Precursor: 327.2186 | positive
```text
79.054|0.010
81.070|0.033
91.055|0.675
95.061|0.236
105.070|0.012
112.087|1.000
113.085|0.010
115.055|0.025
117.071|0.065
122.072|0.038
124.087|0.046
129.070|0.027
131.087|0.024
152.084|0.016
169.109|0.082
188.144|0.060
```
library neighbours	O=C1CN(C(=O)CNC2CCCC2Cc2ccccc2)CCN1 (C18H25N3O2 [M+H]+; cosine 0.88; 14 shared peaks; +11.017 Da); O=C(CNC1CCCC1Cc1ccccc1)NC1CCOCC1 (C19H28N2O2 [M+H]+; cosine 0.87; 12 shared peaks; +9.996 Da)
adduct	[M+H]+
neutral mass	326.2107
candidate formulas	C11H28ClFN8 (+1.1 ppm), C16H27FN4O2 (-1.5 ppm), C19H26N4O (+2.0 ppm), C9H27FN10S (-3.6 ppm); 20 CHNOPSFCl formulas within 10 ppm
formula	C19H26N4O
precursor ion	C19H27N4O+
fragments	112.087 C5H10N3+, 95.061 C5H7N2+, 91.055 C7H7+
rdbe	9
smiles	Cc1n[nH]c(C)c1NC(=O)CNC1CCCC1Cc1ccccc1
instrument	Bruker timsTOF Pro 2
collision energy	40 eV
ccs	179.3
